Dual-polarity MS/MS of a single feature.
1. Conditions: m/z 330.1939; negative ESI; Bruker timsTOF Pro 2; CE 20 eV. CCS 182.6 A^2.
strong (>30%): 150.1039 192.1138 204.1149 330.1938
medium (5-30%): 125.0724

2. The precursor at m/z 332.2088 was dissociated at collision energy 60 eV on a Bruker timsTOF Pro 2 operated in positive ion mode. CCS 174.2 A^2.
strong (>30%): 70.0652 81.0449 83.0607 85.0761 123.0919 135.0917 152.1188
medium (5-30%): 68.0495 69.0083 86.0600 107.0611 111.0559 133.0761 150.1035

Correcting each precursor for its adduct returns 331.2012 from 330.1939 as [M-H]-; 331.2015 from 332.2088 as [M+H]+.
{"formula": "C17H25N5O2", "fragments": "from the [M-H]- precursor, 204.1149 C11H14N3O-; 192.1138 C10H14N3O-; 150.1039 C8H12N3-; 125.0724 C6H9N2O-", "smiles": "CCCc1noc(CCCC(=O)N2CCCC(c3ccn[nH]3)C2)n1"}
